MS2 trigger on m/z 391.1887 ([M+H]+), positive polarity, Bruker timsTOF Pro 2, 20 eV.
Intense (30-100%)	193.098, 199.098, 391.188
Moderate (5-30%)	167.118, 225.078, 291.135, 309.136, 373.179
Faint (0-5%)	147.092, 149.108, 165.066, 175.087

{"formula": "C21H22N6O2", "smiles": "Cc1cc(NC(=O)C2CCCOC2c2ccnn2C)nn1-c1cccc(C#N)c1"}
